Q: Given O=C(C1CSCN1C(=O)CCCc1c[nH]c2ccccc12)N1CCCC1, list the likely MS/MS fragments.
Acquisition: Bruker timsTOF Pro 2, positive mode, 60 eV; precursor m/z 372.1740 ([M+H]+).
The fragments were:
- major, over 30%: 88.022; 130.066; 144.081; 168.081; 186.092
- moderate, 5 to 30%: 72.081; 84.081; 117.058; 143.074; 158.097; 167.073
- minor, up to 5%: 118.065
Collision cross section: 181.0
